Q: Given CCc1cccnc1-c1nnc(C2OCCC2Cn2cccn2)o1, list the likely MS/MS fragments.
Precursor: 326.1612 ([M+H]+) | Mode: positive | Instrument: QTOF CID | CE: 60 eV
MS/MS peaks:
78.035 -- 3 | 81.046 -- 4 | 83.050 -- 100 | 106.066 -- 11 | 118.054 -- 5 | 131.061 -- 3 | 133.077 -- 11
